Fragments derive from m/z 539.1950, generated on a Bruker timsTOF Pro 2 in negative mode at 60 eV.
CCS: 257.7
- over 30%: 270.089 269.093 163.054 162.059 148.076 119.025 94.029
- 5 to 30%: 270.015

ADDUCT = [2M-H]-
NEUTRAL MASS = 270.1004
FORMULA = C15H14N2O3
FRAGMENTS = 269.093 C15H13N2O3-; 148.076 C9H10NO-; 94.029 C5H4NO-
SMILES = O=C(NC1COc2ccccc2C1)c1ccc(O)nc1
NAME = N-(3,4-dihydro-2H-1-benzopyran-3-yl)-6-hydroxypyridine-3-carboxamide
